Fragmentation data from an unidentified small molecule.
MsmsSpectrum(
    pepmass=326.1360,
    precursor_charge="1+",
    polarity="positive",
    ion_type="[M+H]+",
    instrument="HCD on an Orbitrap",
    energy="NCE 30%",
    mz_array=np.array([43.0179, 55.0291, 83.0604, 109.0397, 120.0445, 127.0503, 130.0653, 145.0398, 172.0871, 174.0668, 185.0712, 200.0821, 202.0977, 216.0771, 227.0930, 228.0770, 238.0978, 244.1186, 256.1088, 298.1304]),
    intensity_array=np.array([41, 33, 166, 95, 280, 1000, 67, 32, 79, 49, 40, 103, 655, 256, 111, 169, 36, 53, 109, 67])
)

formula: C15H15N7O2
groups: amide; ketone; benzene ring; imidazole
smiles: c1(C(=O)c2nccn2C)ccc(NC(=O)CCn2cnnn2)cc1
